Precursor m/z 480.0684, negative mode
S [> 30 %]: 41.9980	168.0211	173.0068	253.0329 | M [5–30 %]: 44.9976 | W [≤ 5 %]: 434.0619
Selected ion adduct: [M+HCOO]-. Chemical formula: C21H19ClFNO4S. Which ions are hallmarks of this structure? 41.9980 = cyanate. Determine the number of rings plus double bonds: 12. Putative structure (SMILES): Cc1cc(S(=O)(=O)C(CNC(=O)Cc2ccc(Cl)cc2)c2ccco2)ccc1F. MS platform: Orbitrap ID-X. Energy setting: NCE 20.
